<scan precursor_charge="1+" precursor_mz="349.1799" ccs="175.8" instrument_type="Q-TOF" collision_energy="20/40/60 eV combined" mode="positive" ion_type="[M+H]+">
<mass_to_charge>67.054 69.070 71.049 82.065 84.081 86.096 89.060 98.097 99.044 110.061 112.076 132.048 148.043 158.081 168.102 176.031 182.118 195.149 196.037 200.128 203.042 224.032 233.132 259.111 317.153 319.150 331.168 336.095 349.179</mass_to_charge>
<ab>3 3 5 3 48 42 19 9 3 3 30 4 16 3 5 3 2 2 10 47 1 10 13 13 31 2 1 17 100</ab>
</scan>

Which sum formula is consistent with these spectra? C15H28N2O5S. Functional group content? amide, alcohol, methoxy, sulfonamide, piperidine. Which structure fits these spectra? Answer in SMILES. COCC(C)(O)C(=O)N1CCC(S(=O)(=O)N2CCCCC2)CC1.
